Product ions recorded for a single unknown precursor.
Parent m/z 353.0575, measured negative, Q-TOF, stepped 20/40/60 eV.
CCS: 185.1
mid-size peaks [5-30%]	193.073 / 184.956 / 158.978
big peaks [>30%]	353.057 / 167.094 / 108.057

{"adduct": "[M-H]-", "formula": "C15H16Cl2N4O2", "smiles": "O=C(Cc1cc(Cl)ccc1Cl)NCC1CCC(c2ncn[nH]2)O1"}
